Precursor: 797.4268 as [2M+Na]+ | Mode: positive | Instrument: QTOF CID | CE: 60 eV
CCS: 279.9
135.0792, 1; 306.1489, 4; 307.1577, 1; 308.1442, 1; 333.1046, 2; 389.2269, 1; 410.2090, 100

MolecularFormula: C18H33N3O4S
Which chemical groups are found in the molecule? amide; sulfonamide; piperazine
Canonical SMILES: CC1CCOC(C(=O)N2CCN(S(=O)(=O)N(C)C3CCCCC3)CC2)C1
